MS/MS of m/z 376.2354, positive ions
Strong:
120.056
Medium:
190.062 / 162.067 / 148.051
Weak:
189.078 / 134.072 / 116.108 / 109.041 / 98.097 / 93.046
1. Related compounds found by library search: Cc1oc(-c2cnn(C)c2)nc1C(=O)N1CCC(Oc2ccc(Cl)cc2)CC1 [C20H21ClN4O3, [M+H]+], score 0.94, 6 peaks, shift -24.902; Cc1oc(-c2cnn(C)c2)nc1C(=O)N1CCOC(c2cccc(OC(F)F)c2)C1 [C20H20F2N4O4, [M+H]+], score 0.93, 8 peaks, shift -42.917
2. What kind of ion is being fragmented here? [M+H]+
3. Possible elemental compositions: C16H30FN5O4 (-0.2 ppm), C19H29N5O3 (+2.9 ppm), C16H33ClF3N3O (+4.5 ppm); 27 CHNOPSFCl formulas within 10 ppm
4. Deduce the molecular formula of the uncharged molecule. C19H29N5O3
5. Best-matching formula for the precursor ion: C19H30N5O3+
6. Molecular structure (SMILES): Cc1oc(-c2cnn(C)c2)nc1C(=O)NCC(C)(C)N1CC(C)OC(C)C1
7. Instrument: Bruker timsTOF Pro 2
8. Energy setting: 60 eV
9. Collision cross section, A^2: 201.2
